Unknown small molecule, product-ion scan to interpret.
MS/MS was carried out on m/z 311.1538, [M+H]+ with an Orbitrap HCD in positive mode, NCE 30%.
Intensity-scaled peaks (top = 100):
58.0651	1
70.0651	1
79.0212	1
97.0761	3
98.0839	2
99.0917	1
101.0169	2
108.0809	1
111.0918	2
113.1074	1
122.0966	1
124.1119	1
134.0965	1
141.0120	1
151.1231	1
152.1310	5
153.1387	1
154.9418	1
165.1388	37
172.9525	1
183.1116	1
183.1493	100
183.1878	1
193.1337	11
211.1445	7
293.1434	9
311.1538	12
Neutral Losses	H2O (water) to 293.1434
Formula	C14H22N4O2S
Smiles	O=C(CN1CCN(CC(O)C2CC2)CC1)Nc1nccs1
